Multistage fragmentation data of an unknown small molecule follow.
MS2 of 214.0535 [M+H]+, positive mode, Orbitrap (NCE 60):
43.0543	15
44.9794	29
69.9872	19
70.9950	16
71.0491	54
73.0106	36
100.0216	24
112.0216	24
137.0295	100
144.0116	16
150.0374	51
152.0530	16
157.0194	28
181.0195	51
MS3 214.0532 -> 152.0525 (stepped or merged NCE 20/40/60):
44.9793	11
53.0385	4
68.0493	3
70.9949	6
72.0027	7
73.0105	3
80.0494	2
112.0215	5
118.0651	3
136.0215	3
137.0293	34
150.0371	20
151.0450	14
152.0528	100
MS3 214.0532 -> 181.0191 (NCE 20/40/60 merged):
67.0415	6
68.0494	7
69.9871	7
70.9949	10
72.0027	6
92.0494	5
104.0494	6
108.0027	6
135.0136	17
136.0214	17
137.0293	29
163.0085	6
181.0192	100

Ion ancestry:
C9H12NO3S+ -(CH2O3)-> C8H10NS+
C9H12NO3S+ -(CH5O)-> C8H7NO2S+
- Formula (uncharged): C9H11NO3S
- Best-matching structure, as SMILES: Cc1nc(C2CCCO2)sc1C(=O)O
